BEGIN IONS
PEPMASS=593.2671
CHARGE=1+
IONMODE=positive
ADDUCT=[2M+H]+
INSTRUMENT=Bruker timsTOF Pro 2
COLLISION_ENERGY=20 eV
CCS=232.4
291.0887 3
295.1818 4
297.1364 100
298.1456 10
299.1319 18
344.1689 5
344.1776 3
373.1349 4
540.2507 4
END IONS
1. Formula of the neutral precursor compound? C15H21ClN2O2
2. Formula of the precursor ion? C30H43Cl2N4O4+
3. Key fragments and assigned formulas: 297.1364 C15H22ClN2O2+
4. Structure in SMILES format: Cc1cc(Cl)ccc1OC(C)C(=O)N1CCC(CN)C1
